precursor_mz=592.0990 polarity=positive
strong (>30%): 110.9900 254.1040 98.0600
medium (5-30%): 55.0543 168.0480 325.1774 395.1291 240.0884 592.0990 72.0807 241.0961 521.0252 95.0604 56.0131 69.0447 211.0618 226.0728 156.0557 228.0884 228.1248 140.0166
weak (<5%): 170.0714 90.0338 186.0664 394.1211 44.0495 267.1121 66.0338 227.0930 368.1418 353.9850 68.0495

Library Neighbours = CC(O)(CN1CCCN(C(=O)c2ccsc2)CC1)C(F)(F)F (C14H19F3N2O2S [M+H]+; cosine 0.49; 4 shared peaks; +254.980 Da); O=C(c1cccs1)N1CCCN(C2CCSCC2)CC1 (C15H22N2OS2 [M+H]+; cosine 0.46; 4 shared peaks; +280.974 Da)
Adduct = [M+H]+
Formula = C23H26IN7O2S
Smiles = O=C(NCCCNc1nc(Nc2cccc(NC(=O)N3CCCC3)c2)ncc1I)c1cccs1
Instrument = Orbitrap ID-X, MSn scans merged into one pseudo-MS2
Collision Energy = merged NCE 20/30/40/60
